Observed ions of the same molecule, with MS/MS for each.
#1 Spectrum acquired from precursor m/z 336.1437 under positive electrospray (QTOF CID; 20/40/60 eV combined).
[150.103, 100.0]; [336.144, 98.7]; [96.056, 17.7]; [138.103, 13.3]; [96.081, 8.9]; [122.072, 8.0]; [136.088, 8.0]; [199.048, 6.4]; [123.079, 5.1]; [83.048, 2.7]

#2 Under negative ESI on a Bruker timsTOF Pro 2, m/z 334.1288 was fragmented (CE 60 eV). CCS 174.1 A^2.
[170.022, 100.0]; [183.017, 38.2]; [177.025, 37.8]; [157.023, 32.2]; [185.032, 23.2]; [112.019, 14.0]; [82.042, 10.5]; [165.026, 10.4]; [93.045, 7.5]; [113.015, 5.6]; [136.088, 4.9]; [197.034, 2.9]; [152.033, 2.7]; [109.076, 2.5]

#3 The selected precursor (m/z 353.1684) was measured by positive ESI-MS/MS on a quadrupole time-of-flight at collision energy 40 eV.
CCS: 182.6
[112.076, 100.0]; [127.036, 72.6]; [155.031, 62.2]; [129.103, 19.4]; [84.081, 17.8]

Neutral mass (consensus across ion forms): 335.1364 from 336.1437 as [M+H]+, 335.1361 from 334.1288 as [M-H]-, 335.1346 from 353.1684 as [M+NH4]+
Which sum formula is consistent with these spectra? C16H16F3N5. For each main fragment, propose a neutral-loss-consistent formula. from the [M+NH4]+ precursor, 127.036 C7H5F2+; 112.076 C4H8N4+. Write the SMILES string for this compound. N#Cc1cc(C(F)(F)F)ccc1NCc1nnc2n1CCCCC2.
